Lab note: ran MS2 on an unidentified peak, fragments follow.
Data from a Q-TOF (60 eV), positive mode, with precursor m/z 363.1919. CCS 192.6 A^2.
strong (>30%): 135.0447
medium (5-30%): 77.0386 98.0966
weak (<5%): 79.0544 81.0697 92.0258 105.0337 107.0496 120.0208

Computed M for [M+H]+: 363.1919 - 1.0073 = 362.1846
Taking C19H26N2O5 from the 58 candidates at 10 ppm (+1.2 ppm error, RDBE 8).
Interpretation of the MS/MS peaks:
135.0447 C8H7O2+, loss of C11H20N2O3; methylenedioxybenzyl or methoxybenzoyl
98.0966 C6H12N+, loss of C13H15NO5
92.0258 C6H4O+, loss of C13H23N2O4
77.0386 C6H5+, loss of C13H22N2O5; phenyl
Here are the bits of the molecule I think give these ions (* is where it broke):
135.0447 *C(=O)c1ccccc1OC
98.0966 *NC1(*)CCCCC1
92.0258 *Oc1ccccc1*
77.0386 *c1ccccc1*
Confirmed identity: methyl 1-{3-[(2-methoxyphenyl)formamido]propanamido}cyclohexane-1-carboxylate, C19H26N2O5, COC(=O)C1(NC(=O)CCNC(=O)c2ccccc2OC)CCCCC1
